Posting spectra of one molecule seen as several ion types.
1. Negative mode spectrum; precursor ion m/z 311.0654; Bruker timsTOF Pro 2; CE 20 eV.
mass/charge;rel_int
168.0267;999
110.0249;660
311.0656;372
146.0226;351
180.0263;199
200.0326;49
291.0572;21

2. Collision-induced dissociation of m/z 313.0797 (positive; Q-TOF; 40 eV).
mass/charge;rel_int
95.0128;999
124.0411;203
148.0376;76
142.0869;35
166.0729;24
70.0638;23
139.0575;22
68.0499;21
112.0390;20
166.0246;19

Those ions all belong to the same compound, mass 312.0727 from 311.0654 as [M-H]-, 312.0724 from 313.0797 as [M+H]+.
- Chemical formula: C14H11F3N2O3
- Peak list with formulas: from the [M+H]+ precursor, 148.0376 C6H5F3N+, 95.0128 C5H3O2+
- Structure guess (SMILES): c1ccc(C(=O)NCCC(=O)Nc2ccc(F)c(F)c2F)o1
